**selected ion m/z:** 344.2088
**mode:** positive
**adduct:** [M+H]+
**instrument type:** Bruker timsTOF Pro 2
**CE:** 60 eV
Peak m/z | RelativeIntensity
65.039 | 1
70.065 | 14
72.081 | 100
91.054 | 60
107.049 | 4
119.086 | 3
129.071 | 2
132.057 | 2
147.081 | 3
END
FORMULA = C18H25N5O2
SMILES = CC(NC(=O)Nc1ccn(CCN(C)C)n1)C1COc2ccccc21
NAME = 1-[1-(2,3-dihydro-1-benzofuran-3-yl)ethyl]-3-{1-[2-(dimethylamino)ethyl]-1H-pyrazol-3-yl}urea
